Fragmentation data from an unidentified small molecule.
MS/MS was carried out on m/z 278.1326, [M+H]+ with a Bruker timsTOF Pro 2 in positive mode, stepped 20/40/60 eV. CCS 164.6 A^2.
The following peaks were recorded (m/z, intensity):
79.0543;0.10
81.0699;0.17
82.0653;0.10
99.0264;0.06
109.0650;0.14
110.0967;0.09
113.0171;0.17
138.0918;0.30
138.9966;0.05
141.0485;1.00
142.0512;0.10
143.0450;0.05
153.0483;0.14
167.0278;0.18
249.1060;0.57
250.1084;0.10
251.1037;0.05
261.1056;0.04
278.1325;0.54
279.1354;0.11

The [M+H]+ assignment implies a neutral mass of 278.1326 - 1.0073 = 277.1253 Da.
With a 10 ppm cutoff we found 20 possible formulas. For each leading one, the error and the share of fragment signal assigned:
C14H19N3OS +1.6 ppm, 88%
C13H21ClFNO2 +3.0 ppm, 87%
C12H21FNO3P +3.7 ppm, 85%
Chosen: C14H19N3OS. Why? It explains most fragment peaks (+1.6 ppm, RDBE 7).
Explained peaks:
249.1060 C13H17N2OS+, loss of CH3N
167.0278 C7H7N2OS+, loss of C7H13N
141.0485 C6H9N2S+, loss of C8H11NO
138.0918 C8H12NO+, loss of C6H8N2S
113.0171 C4H5N2S+, loss of C10H15NO
109.0650 C7H9O+, loss of C7H11N3S
81.0699 C6H9+, loss of C8H11N3OS
Candidate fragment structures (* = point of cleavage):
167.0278 *C(=O)Nc1nc(C2CC2)cs1
141.0485 *Nc1nc(C2CC2)cs1
138.0918 *C(=O)C1CC12CCNCC2
The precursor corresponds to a C14H19N3OS species with structure c1(NC(=O)C2CC23CCNCC3)nc(C2CC2)cs1.
Why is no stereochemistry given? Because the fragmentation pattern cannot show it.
